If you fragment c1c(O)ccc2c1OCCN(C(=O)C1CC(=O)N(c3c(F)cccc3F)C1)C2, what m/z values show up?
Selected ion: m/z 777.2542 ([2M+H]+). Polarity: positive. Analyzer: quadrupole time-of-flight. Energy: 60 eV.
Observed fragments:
267.094;100 <C13H13F2N2O2+>
126.056;62
149.061;16
166.088;15
196.055;9
220.097;8 <C12H14NO3+>
Ion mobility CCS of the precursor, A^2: 260.9
